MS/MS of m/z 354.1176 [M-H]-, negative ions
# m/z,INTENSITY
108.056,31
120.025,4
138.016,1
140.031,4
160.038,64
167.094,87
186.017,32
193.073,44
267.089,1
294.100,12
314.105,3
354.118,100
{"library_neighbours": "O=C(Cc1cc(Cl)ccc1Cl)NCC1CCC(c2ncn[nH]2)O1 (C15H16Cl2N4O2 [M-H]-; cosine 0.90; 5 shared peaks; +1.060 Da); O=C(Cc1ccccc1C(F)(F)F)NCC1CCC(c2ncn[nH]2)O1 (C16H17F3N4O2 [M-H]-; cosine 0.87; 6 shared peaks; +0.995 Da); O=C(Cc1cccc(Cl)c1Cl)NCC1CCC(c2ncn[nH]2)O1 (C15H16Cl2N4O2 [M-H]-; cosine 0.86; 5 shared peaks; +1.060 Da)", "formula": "C15H16F3N5O2", "smiles": "O=C(Cc1cnccc1C(F)(F)F)NCC1CCC(c2ncn[nH]2)O1", "instrument": "Bruker timsTOF Pro 2", "collision_energy": "20/40/60 eV combined", "ccs": "255.7"}
